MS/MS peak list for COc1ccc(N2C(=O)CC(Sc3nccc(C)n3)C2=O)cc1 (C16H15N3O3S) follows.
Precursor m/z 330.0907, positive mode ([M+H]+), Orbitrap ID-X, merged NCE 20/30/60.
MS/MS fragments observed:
strong (>30%): 127.0321 [C5H7N2S+]
medium (5-30%): 68.0491 162.0546 [C9H8NO2+] 176.0703 [C10H10NO2+] 204.0655 [C11H10NO3+]
weak (<5%): 110.0055 [C5H4NS+] 111.0548 122.0596 [C7H8NO+] 158.0596 161.0467 [C9H7NO2+] 330.0904 [C16H16N3O3S+]
